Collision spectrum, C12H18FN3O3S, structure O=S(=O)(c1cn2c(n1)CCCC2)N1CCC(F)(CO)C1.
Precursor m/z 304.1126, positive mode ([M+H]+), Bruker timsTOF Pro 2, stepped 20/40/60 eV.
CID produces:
strong (>30%): 82.0656 [C5H8N+] 185.0388 254.0963 [C11H16N3O2S+] 304.1132 [C12H19FN3O3S+]
medium (5-30%): 109.0770 121.0768 137.0717 141.0490 169.0438 266.0961 [C12H16N3O2S+] 284.1067 [C12H18N3O3S+]
